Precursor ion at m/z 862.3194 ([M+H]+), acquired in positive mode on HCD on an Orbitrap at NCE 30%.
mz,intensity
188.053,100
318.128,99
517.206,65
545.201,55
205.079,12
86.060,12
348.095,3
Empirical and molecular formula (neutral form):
C43H46F3N7O7S
Structural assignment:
c1cc(OC(F)(F)F)ccc1Nc1cc(-c2ccc(OCCOCC(=O)NC(C(=O)N3CC(O)CC3C(=O)NCc3ccc(-c4scnc4C)cc3)C(C)(C)C)cc2)ncn1
